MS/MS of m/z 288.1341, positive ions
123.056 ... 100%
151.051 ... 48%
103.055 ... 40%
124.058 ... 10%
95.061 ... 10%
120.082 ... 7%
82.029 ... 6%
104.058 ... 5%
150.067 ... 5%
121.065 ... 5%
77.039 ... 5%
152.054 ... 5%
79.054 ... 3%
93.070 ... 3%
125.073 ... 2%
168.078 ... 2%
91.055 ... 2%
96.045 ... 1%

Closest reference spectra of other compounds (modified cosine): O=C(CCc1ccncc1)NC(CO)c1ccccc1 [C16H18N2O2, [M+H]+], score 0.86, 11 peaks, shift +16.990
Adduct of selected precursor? [M+H]+
Molecular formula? C15H17N3O3
Which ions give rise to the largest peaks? 151.051 C7H7N2O2+, 123.056 C6H7N2O+, 120.082 C8H10N+, 103.055 C8H7+, 95.061 C5H7N2+
Loss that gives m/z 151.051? C8H11NO
Which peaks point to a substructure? 77.039 = phenyl
Equivalents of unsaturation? 9
Q: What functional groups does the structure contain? amide; alcohol; benzene ring
Which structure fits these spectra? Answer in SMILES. Cc1nc(C(=O)NC(CO)c2ccccc2)c(=O)[nH]c1C
MS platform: Bruker timsTOF Pro 2
Energy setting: 40 eV
Collision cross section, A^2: 168.9
